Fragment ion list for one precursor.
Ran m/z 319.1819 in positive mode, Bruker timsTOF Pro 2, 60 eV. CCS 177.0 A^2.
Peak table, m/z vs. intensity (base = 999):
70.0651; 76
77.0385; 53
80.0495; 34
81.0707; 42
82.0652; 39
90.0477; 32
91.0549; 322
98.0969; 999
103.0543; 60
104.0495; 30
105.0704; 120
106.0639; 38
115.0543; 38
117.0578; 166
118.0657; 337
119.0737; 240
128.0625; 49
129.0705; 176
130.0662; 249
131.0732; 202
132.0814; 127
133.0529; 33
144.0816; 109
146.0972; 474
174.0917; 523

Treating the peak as [M+H]+ leaves a neutral of 319.1819 - 1.0073 = 318.1746 Da.
formula_candidates=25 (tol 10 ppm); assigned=C18H23FN2O2; error=+0.8 ppm; rdbe=8
Annotated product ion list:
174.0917 C11H12NO+, loss of C7H12FNO
146.0972 C7H13FNO+, loss of C11H11NO
130.0662 C6H9FNO+, loss of C12H15NO
118.0657 C8H8N+, loss of C10H16FNO2
98.0969 C6H12N+, loss of C12H12FNO2
Which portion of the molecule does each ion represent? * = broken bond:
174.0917 *Cc1cccc(N2CCCC2=O)c1
146.0972 *C(=O)N1CCCC(C)(F)C1
130.0662 *C(=O)N1CCCC(*)(F)C1
98.0969 *N1CCCC(*)(C)C1
Our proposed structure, CC1(F)CCCN(C(=O)Cc2cccc(N3CCCC3=O)c2)C1, matches the formula C18H23FN2O2.
